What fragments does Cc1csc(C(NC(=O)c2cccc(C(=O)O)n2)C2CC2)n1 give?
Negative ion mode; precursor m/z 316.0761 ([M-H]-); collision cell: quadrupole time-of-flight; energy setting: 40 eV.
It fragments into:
# Tall [above 30% of base peak]
98.0075 [C4H4NS-]
# Medium [5-30%]
70.9967 / 78.0358 [C5H4N-] / 105.0222 [C6H3NO-] / 173.0724 [C10H9N2O-] / 193.0445 [C9H9N2OS-] / 219.0592 / 272.0868 [C14H14N3OS-]
# Short [below 5%]
121.0401 [C6H5N2O-] / 131.0606 / 178.0209 [C8H6N2OS-]
CCS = 184.7
